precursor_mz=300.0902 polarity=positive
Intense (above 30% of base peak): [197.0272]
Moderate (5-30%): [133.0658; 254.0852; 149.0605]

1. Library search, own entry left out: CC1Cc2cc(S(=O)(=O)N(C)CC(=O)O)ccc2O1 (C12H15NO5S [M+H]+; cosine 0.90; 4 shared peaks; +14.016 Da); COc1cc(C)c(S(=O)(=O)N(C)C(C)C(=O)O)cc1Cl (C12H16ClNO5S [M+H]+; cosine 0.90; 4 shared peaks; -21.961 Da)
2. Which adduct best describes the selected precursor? [M+H]+
3. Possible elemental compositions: C13H17NO5S (+0.6 ppm), C14H10FN5O2 (+3.6 ppm), C14H13N5OS (-3.9 ppm), C9H17NO10 (-7.8 ppm); 40 CHNOPSFCl formulas within 10 ppm
4. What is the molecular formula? C13H17NO5S
5. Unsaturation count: 6
6. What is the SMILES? CC1Cc2cc(S(=O)(=O)N(C)C(C)C(=O)O)ccc2O1
7. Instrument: Bruker timsTOF Pro 2
8. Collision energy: 20 eV
9. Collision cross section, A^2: 163.7
